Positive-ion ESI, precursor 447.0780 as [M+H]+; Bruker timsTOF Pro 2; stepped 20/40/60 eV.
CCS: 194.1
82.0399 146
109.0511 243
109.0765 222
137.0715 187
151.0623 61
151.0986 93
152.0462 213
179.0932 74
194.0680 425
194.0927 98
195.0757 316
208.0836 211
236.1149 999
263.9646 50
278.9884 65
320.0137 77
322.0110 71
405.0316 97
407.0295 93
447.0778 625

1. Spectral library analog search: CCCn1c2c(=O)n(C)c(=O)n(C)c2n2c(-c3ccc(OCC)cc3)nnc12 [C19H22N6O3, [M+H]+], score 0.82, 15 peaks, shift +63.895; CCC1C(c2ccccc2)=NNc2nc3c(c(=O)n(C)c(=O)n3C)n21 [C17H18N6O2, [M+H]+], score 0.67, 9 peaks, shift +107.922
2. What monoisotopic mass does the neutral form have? 446.0702
3. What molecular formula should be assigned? C18H19BrN6O3
4. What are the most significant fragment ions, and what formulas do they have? 405.0316 C15H14BrN6O3+
5. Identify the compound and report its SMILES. CCCn1c2c(=O)n(C)c(=O)n(C)c2n2c(-c3cc(Br)ccc3OC)nnc12
